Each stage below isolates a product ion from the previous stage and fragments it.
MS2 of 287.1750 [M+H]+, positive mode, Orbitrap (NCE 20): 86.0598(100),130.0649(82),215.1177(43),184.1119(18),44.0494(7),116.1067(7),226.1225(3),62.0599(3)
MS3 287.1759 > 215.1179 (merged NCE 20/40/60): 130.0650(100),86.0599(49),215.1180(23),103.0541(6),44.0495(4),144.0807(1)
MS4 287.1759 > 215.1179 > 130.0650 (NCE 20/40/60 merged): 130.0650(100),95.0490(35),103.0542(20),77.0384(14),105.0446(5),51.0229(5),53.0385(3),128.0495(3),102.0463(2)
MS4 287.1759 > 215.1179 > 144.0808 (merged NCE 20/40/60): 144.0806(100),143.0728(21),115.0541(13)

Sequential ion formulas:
C17H23N2O2+ -(C4H8O)-> C13H15N2O+ -(C4H7NO)-> C9H8N+
C17H23N2O2+ -(C4H8O)-> C13H15N2O+ -(C3H5NO)-> C10H10N+
Question: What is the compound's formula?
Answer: C17H22N2O2
Question: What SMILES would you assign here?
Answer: C=C(C)COCCNC(=O)CCc1c[nH]c2ccccc12
